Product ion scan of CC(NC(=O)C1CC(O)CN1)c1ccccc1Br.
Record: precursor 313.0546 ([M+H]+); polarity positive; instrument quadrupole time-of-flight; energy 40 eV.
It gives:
High (above 30% of base peak): [86.0607,104.0627,182.9813]
Mid (5-30%): [68.0505,103.0548]
CCS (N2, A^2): 163.8
